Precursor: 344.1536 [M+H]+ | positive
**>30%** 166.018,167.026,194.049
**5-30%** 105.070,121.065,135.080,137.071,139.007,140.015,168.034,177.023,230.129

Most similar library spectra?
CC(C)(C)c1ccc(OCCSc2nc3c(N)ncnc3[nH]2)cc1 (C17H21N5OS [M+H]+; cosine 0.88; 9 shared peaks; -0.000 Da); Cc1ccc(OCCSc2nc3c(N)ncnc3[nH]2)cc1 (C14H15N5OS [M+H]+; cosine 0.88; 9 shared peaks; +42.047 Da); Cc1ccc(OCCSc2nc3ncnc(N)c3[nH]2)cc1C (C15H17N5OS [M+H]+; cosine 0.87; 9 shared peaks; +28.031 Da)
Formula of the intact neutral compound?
C17H21N5OS
How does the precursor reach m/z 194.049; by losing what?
C10H14O
In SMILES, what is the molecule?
Cc1ccc(C(C)C)c(OCCSc2nc3ncnc(N)c3[nH]2)c1
Which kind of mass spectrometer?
Orbitrap ID-X
CE:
60% (normalized)
